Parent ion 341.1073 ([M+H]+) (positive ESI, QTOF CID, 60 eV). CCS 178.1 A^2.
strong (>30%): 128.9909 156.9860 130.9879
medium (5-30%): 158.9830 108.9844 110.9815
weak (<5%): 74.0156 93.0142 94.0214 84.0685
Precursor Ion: C16H19ClFN2O3+
Formula: C16H18ClFN2O3
Rdbe: 8
Groups: lactone, amide, tertiary amine, benzene ring, piperazine, aryl fluoride, aryl chloride
Smiles: CC1CC(N2CCN(C(=O)c3ccc(F)cc3Cl)CC2)C(=O)O1
